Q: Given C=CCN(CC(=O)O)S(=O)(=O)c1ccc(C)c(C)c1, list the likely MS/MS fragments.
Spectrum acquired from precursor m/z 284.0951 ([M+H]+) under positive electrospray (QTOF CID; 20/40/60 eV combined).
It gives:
# intense, over 30%
77.039 [C6H5+], 105.070 [C8H9+], 169.032 [C8H9O2S+]
# moderate, 5 to 30%
68.050 [C4H6N+], 70.065 [C4H8N+], 79.054, 103.054 [C8H7+], 238.093
# faint, up to 5%
84.045 [C4H6NO+], 103.057, 114.056 [C5H8NO2+], 145.099, 160.091, 198.056
Collision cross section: 157.9
